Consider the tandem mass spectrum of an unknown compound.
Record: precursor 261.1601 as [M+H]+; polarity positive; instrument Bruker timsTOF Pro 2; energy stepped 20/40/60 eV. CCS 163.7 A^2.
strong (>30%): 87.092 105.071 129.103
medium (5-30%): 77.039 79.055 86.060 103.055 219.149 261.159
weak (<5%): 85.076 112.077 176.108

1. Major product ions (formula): 129.103 C6H13N2O+, 105.071 C8H9+, 87.092 C4H11N2+, 79.055 C6H7+, 77.039 C6H5+
2. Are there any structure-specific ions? 77.039 = phenyl
3. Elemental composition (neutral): C15H20N2O2
4. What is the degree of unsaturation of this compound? 7
5. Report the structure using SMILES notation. CC(=O)N1CCN(C(=O)Cc2ccc(C)cc2)CC1
